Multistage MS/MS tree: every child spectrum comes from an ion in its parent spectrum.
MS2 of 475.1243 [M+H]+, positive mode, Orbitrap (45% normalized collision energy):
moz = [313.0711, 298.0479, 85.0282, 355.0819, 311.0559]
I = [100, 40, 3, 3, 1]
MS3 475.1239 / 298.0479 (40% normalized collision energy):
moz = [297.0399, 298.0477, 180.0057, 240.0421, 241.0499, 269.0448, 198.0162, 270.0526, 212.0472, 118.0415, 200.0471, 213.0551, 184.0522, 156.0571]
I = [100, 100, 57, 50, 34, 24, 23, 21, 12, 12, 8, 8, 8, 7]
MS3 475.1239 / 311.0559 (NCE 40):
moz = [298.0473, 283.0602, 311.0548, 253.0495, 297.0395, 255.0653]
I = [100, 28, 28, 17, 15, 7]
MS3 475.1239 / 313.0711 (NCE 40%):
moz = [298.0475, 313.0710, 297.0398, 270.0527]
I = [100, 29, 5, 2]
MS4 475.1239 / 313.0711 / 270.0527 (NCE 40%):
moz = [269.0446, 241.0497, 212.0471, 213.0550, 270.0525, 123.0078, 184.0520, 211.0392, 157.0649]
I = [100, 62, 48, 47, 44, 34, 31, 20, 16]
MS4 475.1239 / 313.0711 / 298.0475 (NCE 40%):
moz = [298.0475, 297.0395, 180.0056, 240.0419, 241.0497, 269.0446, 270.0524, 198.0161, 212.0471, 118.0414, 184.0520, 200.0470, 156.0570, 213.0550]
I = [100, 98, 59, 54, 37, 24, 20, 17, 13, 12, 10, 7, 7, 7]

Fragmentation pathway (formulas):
C23H23O11+, minus C7H13O5 gives C16H10O6+
C23H23O11+, minus C6H12O5 gives C17H11O6+
C23H23O11+, minus C6H10O5 gives C17H13O6+, minus C2H3O gives C15H10O5+
C23H23O11+, minus C6H10O5 gives C17H13O6+, minus CH3 gives C16H10O6+
FORMULA: C23H22O11
CLASS: Isoflavonoids / Isoflavonoid O-glycosides
NAME: 5-Methoxy-4'-(beta-D-glucopyranosyloxy)-6,7-(methylenedioxy)isoflavone
SMILES: COc1c2c(cc3occ(-c4ccc(OC5OC(CO)C(O)C(O)C5O)cc4)c(=O)c13)OCO2
MAIN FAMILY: Iridaceae
